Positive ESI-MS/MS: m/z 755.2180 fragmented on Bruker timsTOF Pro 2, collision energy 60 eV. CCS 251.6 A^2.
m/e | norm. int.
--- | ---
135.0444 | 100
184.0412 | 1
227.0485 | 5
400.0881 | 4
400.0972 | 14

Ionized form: [2M+H]+. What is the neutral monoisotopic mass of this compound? 377.1045. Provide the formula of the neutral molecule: C17H19N3O5S. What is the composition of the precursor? C34H39N6O10S2+. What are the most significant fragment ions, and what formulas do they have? 227.0485 C9H11N2O3S+. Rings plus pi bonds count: 10. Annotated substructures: sulfonamide, urea, benzene ring. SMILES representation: c1ccc(CNC(=O)NCc2ccc3c(c2)OCO3)cc1S(=O)(=O)NC.
